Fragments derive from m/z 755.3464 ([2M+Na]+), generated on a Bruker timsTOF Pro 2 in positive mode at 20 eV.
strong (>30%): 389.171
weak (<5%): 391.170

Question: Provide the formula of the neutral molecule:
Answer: C19H22N6O2
